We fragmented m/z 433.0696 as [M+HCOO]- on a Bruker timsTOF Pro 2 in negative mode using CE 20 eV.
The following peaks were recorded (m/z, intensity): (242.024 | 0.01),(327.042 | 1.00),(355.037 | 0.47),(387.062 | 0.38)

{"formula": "C16H15F3N2O4S", "smiles": "COC(=O)C(O)CNC(=O)Cc1csc(-c2cccc(C(F)(F)F)c2)n1"}
